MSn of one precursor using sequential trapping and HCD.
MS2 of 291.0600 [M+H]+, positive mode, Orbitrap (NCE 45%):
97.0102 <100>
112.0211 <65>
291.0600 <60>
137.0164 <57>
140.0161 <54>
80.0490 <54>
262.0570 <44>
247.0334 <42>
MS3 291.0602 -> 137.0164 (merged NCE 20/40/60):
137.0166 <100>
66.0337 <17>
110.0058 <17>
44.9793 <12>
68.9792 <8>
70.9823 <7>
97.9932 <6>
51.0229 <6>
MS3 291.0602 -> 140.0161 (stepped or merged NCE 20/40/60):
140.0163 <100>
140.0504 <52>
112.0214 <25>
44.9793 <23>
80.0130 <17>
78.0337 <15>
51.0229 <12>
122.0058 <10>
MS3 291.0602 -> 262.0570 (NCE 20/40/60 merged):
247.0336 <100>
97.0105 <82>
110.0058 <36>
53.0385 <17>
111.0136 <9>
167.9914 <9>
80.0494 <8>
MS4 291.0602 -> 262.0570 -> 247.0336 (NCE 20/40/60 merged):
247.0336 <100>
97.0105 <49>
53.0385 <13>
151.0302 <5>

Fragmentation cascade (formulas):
C14H12FN2O2S+ -(C8H7FO2)-> C6H5N2S+
C14H12FN2O2S+ -(CHO)-> C13H11FN2OS+ -(CH3)-> C12H8FN2OS+
FORMULA	C14H11FN2O2S
SMILES	COc1ccc(Nc2nc(-c3ccoc3)cs2)cc1F
